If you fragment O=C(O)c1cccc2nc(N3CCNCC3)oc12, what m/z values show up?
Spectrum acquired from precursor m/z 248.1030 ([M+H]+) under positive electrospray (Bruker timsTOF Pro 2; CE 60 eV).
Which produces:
m/z | int | assignment
132.0448 | 97 | 
119.0134 | 57 | 
106.0294 | 81 | 
105.0344 | 58 | C7H5O+
104.0498 | 81 | C7H6N+
91.0184 | 58 | 
78.0345 | 97 | 
77.0395 | 100 | C6H5+
Collision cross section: 155.3
